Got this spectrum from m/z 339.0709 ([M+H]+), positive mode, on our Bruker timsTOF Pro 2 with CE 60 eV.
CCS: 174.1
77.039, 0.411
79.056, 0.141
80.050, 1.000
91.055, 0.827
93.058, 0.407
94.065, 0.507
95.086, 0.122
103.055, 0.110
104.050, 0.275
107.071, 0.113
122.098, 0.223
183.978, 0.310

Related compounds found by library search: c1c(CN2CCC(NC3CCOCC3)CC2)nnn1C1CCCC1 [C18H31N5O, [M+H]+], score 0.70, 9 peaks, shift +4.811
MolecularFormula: C15H19BrN2O2
Major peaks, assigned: 183.978 C7H7BrN+, 122.098 C8H12N+, 104.050 C7H6N+, 94.065 C6H8N+, 93.058 C6H7N+, 91.055 C7H7+, 80.050 C5H6N+, 77.039 C6H5+
Any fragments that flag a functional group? 77.039 = phenyl
DBE: 7
Putative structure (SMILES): O=C(CN1CC(O)CC1C1CC1)Nc1ccc(Br)cc1
